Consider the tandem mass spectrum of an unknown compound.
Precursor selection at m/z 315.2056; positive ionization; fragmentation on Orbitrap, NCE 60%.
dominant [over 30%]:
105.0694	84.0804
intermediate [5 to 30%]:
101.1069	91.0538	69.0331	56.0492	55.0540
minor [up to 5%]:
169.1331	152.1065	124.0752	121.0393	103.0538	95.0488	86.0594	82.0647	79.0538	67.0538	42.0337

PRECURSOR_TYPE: [M+H]+
Candidate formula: C19H26N2O2
Tentative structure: CC(CC(=O)N1CCC(NC(=O)C2CC2)CC1)c1ccccc1
